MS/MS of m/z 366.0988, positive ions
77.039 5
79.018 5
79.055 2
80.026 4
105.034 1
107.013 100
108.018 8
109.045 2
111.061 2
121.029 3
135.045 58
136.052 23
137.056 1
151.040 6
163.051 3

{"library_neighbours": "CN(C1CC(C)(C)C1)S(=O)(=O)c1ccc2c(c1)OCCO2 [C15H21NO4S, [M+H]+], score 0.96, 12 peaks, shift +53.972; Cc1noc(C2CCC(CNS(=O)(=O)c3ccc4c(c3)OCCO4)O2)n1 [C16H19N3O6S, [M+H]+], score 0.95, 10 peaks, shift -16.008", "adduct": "[M+H]+", "neutral_mass": "365.0909", "candidate_formulas": "C15H18F3NO4S (+1.8 ppm), C12H20Cl2F3N3O2 (+8.4 ppm), C18H12F5N3 (-9.9 ppm); 114 CHNOPSFCl formulas within 10 ppm", "formula": "C15H18F3NO4S", "precursor_ion": "C15H19F3NO4S+", "fragments": "136.052 C8H8O2+; 107.013 C6H3O2+; 80.026 C5H4O+; 79.018 C5H3O+; 77.039 C6H5+", "smiles": "O=S(=O)(NC1CCC(C(F)(F)F)CC1)c1ccc2c(c1)OCCO2", "instrument": "Bruker timsTOF Pro 2", "collision_energy": "60 eV", "ccs": "179.3"}
